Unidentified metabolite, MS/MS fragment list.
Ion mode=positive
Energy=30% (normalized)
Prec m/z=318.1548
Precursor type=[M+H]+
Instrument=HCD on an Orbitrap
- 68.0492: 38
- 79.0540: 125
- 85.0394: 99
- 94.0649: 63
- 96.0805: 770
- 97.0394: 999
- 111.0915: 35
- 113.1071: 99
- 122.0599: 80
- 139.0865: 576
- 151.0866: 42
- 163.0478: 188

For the [M+H]+ case the neutral comes to 318.1548 - 1.0073 = 317.1475 Da.
Taking C13H18F3N5O from the 17 candidates at 5 ppm (+3.7 ppm error, RDBE 6).
Going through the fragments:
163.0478 C6H6F3N2+, loss of C7H13N3O
139.0865 C7H11N2O+, loss of C6H8F3N3
97.0394 C4H5N2O+, loss of C9H14F3N3
96.0805 C6H10N+, loss of C7H9F3N4O
79.0540 C6H7+, loss of C7H12F3N5O
Likely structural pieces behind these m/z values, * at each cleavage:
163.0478 *Cc1cc(C(F)(F)F)nn1C
139.0865 *C(=O)N1CC2CCC2(N)C1
The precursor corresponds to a C13H18F3N5O species with structure Cn1nc(C(F)(F)F)cc1CNC(=O)N1CC2CCC2(N)C1.
